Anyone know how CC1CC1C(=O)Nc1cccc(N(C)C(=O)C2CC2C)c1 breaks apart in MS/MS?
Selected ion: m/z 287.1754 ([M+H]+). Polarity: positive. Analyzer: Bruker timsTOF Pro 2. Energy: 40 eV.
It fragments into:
83.0502 <318>  96.0816 <70>  106.0662 <140>  108.0691 <96>  121.0768 <208>  123.0923 <1000>  149.0717 <333>  205.1341 <221>
